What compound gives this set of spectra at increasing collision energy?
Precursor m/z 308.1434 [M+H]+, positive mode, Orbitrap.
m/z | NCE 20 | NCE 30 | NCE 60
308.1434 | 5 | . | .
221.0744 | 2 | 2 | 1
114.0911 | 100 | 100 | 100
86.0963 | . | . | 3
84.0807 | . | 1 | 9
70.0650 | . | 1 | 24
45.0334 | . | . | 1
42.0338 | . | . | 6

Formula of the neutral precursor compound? C15H21N3O2S. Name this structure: Fabomotizole. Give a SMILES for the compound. C1COCCN1CCSc1nc2ccc(OCC)cc2[nH]1.
